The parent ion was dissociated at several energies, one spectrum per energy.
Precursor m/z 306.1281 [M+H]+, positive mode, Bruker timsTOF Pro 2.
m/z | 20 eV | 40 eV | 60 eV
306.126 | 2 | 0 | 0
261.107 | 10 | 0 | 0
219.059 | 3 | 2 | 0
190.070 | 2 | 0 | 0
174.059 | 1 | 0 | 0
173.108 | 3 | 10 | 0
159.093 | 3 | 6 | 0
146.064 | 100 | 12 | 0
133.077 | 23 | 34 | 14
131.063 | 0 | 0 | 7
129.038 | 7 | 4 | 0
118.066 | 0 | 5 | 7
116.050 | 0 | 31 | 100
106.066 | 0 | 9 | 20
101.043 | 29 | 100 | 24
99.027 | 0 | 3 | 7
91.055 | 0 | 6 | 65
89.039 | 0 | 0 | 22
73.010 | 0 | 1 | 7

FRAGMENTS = 261.107 C14H17N2OS+, 146.064 C6H12NOS+, 133.077 C8H9N2+, 101.043 C5H9S+, 91.055 C7H7+, 89.039 C7H5+
FORMULA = C15H19N3O2S
SMILES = CCC(SC(C)c1nc(-c2ccccc2C)no1)C(N)=O
